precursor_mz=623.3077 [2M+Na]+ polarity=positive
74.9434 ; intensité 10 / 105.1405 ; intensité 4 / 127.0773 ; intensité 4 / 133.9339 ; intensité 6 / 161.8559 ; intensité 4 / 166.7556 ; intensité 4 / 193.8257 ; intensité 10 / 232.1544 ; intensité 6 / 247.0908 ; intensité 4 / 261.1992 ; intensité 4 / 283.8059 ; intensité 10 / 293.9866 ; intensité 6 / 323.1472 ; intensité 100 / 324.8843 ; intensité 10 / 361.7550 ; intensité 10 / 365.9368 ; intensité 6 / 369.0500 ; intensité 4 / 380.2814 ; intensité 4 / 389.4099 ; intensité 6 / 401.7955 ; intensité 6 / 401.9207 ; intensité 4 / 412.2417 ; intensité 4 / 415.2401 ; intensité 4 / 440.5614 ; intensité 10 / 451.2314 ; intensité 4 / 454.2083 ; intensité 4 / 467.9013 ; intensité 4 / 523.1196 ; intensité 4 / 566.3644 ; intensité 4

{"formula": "C16H20N4O2", "precursor_ion": "C32H40N8NaO4+", "fragments": "323.1472 C16H20N4NaO2+", "smiles": "CCn1ncc(C(=O)N2CCOC(c3ccccc3C)C2)n1", "instrument": "Bruker timsTOF Pro 2", "collision_energy": "20 eV", "ccs": "270.1"}
